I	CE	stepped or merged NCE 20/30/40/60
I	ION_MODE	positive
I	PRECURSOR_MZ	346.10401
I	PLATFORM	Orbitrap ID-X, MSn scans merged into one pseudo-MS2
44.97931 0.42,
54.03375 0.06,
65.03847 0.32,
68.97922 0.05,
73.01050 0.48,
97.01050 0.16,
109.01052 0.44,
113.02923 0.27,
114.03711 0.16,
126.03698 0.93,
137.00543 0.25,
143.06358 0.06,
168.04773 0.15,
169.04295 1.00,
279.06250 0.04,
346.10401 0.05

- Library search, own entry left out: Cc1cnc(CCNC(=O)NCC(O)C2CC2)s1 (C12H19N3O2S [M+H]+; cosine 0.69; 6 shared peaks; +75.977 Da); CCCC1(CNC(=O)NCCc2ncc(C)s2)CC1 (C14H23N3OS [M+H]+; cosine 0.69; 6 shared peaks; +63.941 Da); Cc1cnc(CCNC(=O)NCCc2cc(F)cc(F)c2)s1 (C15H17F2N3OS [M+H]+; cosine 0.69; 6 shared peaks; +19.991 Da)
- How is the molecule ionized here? [M+H]+
- exact_mass_neutral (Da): 345.0970
- Formulas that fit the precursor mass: C17H19N3OS2 (-0.6 ppm), C13H19ClF3NO4 (+3.7 ppm), C19H20ClNOS (+3.8 ppm), C11H16ClN7O4 (+4.4 ppm), C11H17Cl2N9 (-4.8 ppm); 39 CHNOPSFCl formulas within 5 ppm
- Write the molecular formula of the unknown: C17H19N3OS2
- State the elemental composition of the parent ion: C17H20N3OS2+
- Annotation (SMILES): c1cccn1C(CC(=O)NCCc1nc(C)cs1)c1ccsc1
- Library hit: EiM08-39271
